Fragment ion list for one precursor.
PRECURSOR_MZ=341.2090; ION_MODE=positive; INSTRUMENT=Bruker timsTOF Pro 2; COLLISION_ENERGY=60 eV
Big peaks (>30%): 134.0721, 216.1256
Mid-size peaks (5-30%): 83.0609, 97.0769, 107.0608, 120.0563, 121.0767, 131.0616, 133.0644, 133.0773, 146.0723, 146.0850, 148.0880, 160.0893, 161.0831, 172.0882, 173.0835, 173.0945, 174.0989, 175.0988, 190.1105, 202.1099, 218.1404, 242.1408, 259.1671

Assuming [M+H]+, subtracting the adduct gives 341.2090 - 1.0073 = 340.2017 Da for the neutral.
10 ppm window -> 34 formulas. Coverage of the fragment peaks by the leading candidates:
C18H24N6O +1.7 ppm, 98%
C16H29N4O2P -3.2 ppm, 87%
C17H28N2O5 +5.6 ppm, 79%
C18H29FN2OS +9.6 ppm, 84%
Scoring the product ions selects C18H24N6O (mass error +1.7 ppm, RDBE 10).
Peak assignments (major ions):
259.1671 C13H19N6+, loss of C5H6O
242.1408 C13H16N5+, loss of C5H9NO
216.1256 C11H14N5+, loss of C7H11NO
175.0988 C9H11N4+, loss of C9H14N2O
134.0721 C7H8N3+, loss of C11H17N3O
107.0608 C6H7N2+, loss of C12H18N4O
97.0769 C5H9N2+, loss of C13H16N4O
These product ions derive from Cc1cc(C)n(-c2ccc(N3CCN(C(=O)C4CCC4)CC3)nn2)n1, molecular formula C18H24N6O.
